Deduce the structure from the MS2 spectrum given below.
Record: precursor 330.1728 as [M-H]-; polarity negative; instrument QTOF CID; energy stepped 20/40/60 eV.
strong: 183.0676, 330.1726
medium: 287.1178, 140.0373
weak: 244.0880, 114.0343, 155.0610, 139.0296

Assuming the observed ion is [M-H]-, M is 330.1728 + 1.0073 = 331.1801 Da.
Entry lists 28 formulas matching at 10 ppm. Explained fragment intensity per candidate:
C17H30FNS2 -0.9 ppm, 87%
C20H21N5 +1.1 ppm, 93%
C16H26FNO5 +1.7 ppm, 87%
C17H22FN5O -2.3 ppm, 89%
Fragments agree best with C20H21N5, which has 13 rings plus double bonds and a +1.1 ppm error.
My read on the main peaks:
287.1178 C17H13N5-, loss of C3H7
183.0676 C10H7N4-, loss of C10H13N
Formula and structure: C20H21N5; c1(C)nnc2c3ccccc3c(NC(CCC)c3ccccc3)nn12
